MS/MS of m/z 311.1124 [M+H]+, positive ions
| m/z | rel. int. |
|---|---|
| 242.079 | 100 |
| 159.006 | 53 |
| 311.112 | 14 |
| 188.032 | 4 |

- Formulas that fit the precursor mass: C14H13F3N4O (+3.2 ppm), C10H20FN4O2PS (+7.3 ppm), C13H17F3O5 (+7.5 ppm); 46 CHNOPSFCl formulas within 10 ppm
- Based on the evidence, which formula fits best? C14H13F3N4O
- Assign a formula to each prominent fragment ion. 242.079 C12H11F3NO+, 188.032 C8H5F3NO+, 159.006 C7H2F3O+
- Substructures: amide, benzene ring, piperidine, aryl fluoride
- What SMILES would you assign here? O=C(c1ccc(F)c(F)c1F)N1CCC(n2ccnn2)CC1
- Compound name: 4-(1H-1,2,3-triazol-1-yl)-1-(2,3,4-trifluorobenzoyl)piperidine
- Which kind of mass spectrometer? Bruker timsTOF Pro 2
- CE: 20 eV
- Collision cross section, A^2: 173.2
